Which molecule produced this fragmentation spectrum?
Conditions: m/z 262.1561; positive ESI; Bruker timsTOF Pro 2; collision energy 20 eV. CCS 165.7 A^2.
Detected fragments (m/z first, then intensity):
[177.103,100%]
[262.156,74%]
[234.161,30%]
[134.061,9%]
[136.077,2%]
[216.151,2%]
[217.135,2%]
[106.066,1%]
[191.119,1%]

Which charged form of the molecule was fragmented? [M+H]+. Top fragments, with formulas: 234.161 C13H20N3O+; 177.103 C10H13N2O+; 134.061 C8H8NO+. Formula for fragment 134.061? C8H8NO+. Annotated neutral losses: CO (carbon monoxide) to 234.161. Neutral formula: C14H19N3O2. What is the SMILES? CCc1cncc(C(=O)N2CCNC(=O)C2CC)c1.
